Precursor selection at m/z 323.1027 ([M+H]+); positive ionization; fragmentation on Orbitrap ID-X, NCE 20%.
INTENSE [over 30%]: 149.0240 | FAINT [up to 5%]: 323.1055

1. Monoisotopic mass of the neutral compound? 322.0954
2. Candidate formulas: C18H14N2O4 (+0.2 ppm), C12H19ClF4O3 (-1.4 ppm), C10H18N4O6S (+2.2 ppm), C14H18F3O3P (+2.7 ppm), C21H13F3 (-4.7 ppm); 36 CHNOPSFCl formulas within 5 ppm
3. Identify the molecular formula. C18H14N2O4
4. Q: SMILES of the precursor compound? O=C(NCc1cc(-c2ccccc2)on1)c1ccc2c(c1)OCO2
